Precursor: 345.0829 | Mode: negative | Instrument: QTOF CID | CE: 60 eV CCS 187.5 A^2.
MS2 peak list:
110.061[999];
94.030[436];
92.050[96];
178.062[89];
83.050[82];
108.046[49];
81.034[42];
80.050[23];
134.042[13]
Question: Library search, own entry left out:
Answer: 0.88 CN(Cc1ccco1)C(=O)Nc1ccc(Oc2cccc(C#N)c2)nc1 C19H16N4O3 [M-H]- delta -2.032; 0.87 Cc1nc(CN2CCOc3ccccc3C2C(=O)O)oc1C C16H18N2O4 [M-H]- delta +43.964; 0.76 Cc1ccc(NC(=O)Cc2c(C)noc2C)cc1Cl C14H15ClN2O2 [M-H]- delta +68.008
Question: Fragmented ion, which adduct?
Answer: [M-H]-
Question: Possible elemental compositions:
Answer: C8H17ClF2N8OS (-0.2 ppm), C16H15FN4O2S (+0.6 ppm), C11H21F2N2O4PS (-7.5 ppm), C11H13F3N8S (-9.9 ppm), C13H25Cl2O4P (+9.9 ppm); 101 CHNOPSFCl formulas within 10 ppm
Question: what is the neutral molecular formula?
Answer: C16H15FN4O2S
Question: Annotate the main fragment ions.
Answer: 110.061 C6H8NO-, 94.030 C5H4NO-, 92.050 C6H6N-
Question: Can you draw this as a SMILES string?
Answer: CN(Cc1ccco1)C(=O)Nc1nnc(Cc2cccc(F)c2)s1
